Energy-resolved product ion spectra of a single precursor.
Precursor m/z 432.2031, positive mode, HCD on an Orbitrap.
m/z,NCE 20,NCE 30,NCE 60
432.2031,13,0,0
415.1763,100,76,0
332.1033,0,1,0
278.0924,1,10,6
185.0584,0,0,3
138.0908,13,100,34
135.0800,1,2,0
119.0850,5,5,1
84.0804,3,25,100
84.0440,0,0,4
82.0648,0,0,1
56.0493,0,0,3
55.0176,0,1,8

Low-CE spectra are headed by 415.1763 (C24H23N4O3+); high-CE spectra are headed by 84.0804 (C5H10N+).
adduct	[M+H]+
fragments	415.1763 C24H23N4O3+; 138.0908 C8H12NO+; 84.0804 C5H10N+
formula	C24H25N5O3
smiles	C=CC(=O)N1CCCC(n2nc(-c3ccc(Oc4ccccc4)cc3)c(C(N)=O)c2N)C1
name	Btk inhibitor 2
